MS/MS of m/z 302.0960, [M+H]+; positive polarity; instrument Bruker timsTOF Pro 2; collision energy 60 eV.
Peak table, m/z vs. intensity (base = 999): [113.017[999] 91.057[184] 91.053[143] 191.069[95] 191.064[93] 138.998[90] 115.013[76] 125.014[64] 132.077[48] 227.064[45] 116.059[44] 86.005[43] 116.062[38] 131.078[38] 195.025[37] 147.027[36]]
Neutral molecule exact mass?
301.0885
Report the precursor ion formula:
C15H16N3O2S+
For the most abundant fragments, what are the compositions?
191.064 C10H11N2S+, 113.017 C4H5N2S+, 91.053 C7H7+
Note: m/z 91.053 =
C7H7+
Name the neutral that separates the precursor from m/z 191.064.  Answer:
C5H5NO2
Is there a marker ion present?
91.053 = benzyl/tropylium
Which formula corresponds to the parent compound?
C15H15N3O2S
Calculate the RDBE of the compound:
10
Functional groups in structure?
amide, lactam, benzene ring, thiazole
Tentative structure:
O=C1CC(C(=O)Nc2nc(Cc3ccccc3)cs2)CN1
